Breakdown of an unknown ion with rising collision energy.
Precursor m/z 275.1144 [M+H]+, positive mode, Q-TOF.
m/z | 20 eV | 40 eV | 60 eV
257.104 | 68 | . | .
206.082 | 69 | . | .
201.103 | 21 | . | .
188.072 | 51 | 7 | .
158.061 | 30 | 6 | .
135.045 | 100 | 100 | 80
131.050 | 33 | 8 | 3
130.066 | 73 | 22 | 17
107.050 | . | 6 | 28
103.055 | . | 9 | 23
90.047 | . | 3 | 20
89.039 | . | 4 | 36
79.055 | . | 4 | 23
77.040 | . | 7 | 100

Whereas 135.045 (C8H7O2+) is the most intense fragment under gentle conditions, 77.040 (C6H5+) prevails under harsh ones.
Question: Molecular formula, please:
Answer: C13H14N4O3
Question: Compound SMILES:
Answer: O=C(CCn1ccnn1)NCc1cccc(C(=O)O)c1
